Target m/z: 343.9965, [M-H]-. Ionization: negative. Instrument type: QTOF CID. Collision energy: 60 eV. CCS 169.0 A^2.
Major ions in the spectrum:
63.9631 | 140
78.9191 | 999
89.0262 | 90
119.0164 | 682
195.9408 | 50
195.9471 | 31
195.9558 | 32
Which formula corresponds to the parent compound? C13H16BrNO3S. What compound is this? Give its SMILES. CC1(S(=O)(=O)NC2CCOc3c(Br)cccc32)CC1. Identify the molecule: N-(8-bromo-3,4-dihydro-2H-1-benzopyran-4-yl)-1-methylcyclopropane-1-sulfonamide.
